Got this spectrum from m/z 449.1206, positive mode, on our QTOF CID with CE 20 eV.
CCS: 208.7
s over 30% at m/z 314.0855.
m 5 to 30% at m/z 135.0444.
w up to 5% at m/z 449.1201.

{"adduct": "[M+H]+", "neutral_mass": "448.1127", "candidate_formulas": "C21H24N2O5S2 (+1.5 ppm), C12H26F5N4O2PS2 (-4.8 ppm), C20H16F4N6S (+8.9 ppm); 322 CHNOPSFCl formulas within 10 ppm", "formula": "C21H24N2O5S2", "smiles": "c1(C(=O)NC2CCS(=O)(=O)C2)c(NC(=O)c2ccccc2OC)sc2c1CCCC2"}
